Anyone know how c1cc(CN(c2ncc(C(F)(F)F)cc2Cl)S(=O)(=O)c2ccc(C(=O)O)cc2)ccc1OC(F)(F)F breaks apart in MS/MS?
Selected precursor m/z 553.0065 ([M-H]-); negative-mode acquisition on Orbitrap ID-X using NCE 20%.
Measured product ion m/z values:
strong (>30%): 141.001 369.022 509.016 553.006
